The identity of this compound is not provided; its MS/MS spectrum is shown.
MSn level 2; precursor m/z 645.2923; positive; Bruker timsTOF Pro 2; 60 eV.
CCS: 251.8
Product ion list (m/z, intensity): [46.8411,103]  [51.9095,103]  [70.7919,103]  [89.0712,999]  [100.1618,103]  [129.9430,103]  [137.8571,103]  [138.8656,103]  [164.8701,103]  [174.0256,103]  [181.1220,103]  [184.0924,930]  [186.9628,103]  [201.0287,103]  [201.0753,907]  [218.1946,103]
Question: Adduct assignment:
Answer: [2M+H]+
Question: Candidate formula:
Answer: C18H18N4O2
Question: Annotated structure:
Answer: CCOc1cccc(C(=O)Nc2cccc(-c3ncn(C)n3)c2)c1
